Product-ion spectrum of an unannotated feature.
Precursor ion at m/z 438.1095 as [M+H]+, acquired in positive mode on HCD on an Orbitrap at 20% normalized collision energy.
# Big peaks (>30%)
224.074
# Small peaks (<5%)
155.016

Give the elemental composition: C20H18F3N3O3S. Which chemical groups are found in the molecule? sulfonamide; benzene ring; pyrrolidine; trifluoromethyl. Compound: 5-[1-(3-METHYLBENZENESULFONYL)PYRROLIDIN-2-YL]-3-[3-(TRIFLUOROMETHYL)PHENYL]-1,2,4-OXADIAZOLE. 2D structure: Cc1cccc(S(=O)(=O)N2CCCC2c2nc(-c3cccc(C(F)(F)F)c3)no2)c1.
